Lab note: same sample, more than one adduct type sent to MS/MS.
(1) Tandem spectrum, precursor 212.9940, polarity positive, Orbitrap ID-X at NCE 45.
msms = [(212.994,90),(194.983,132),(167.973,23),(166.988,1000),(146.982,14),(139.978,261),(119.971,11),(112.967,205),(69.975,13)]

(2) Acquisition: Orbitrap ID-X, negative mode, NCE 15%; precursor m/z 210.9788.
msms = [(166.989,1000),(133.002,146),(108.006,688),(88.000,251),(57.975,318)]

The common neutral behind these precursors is 211.9867 from 212.9940 as [M+H]+, 211.9861 from 210.9788 as [M-H]-.
1. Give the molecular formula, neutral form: C5H3F3N2O2S
2. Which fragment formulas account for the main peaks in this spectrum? from the [M+H]+ precursor, 194.983 C5H2F3N2OS+; 166.988 C4H2F3N2S+
3. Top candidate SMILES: Nc1nc(C(=O)O)c(C(F)(F)F)s1
